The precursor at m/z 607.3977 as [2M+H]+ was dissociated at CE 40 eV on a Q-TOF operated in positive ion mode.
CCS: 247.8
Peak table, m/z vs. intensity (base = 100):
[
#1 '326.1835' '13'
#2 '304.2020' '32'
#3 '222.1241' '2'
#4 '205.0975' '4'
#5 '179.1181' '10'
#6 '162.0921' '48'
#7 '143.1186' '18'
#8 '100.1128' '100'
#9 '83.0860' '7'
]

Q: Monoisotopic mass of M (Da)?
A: 303.1947
Q: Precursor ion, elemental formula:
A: C34H51N6O4+
Q: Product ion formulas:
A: 304.2020 C17H26N3O2+; 162.0921 C10H12NO+; 100.1128 C6H14N+
Q: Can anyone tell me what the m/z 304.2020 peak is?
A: C17H26N3O2+
Q: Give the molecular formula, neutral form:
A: C17H25N3O2
Q: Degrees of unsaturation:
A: 7
Q: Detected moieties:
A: amide; urea; benzene ring
Q: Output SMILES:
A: CC(=O)Nc1cccc(C(C)NC(=O)NC2CCCCC2)c1
